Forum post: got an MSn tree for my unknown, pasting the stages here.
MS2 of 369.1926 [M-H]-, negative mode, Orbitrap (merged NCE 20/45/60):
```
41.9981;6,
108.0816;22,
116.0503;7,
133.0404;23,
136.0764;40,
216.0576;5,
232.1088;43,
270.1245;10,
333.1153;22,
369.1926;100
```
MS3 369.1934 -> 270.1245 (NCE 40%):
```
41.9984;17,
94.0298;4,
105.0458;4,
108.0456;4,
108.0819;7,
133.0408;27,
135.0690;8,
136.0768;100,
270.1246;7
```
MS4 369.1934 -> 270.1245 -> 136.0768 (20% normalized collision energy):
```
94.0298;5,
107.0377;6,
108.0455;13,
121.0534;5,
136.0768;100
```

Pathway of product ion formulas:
C20H25N4O3- -(C5H9NO)-> C15H16N3O2- -(C7H6N2O)-> C8H10NO-
1. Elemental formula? C20H26N4O3
2. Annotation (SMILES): CC(C)c1cc(C(=O)Nc2ccc(NC(=O)CCN(C)C)cc2)cc(=O)[nH]1
